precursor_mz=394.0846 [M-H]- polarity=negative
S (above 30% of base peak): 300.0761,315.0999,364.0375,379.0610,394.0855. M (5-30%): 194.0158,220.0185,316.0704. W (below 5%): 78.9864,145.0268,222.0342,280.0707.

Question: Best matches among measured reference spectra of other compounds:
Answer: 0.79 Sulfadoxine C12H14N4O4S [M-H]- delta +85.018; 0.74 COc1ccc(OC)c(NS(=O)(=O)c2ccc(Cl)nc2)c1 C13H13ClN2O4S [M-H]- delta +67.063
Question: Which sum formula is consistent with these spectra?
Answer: C18H16F3N3O2S
Question: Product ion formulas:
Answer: 379.0610 C17H12F3N3O2S-, 364.0375 C16H9F3N3O2S-, 300.0761 C16H9F3N3-
Question: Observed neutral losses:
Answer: CH3 (a methyl radical) to 379.0610
Question: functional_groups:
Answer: sulfone, benzene ring, pyrimidine, trifluoromethyl
Question: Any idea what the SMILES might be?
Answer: CC(Nc1ncnc2ccc(S(C)(=O)=O)cc12)c1cccc(C(F)(F)F)c1
Question: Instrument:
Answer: Bruker timsTOF Pro 2
Question: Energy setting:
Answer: 40 eV
Question: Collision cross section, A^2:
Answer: 191.3
